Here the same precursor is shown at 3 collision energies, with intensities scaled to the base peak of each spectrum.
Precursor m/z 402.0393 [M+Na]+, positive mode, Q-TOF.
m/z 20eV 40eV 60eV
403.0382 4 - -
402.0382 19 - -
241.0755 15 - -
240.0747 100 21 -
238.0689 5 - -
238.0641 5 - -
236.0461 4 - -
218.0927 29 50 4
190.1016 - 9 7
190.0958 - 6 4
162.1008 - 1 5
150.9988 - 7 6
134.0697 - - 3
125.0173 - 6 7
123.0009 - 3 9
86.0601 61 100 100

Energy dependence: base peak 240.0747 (C11H11N3NaO2+) at low CE -> 86.0601 (C4H8NO+) at high CE.
Give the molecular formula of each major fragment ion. 240.0747 C11H11N3NaO2+, 218.0927 C11H12N3O2+, 86.0601 C4H8NO+. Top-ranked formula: C17H15Cl2N3O3. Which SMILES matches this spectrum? O=C1CN(C(=O)C(C)Oc2cccc(Cl)c2Cl)c2nccc(C)c2N1.
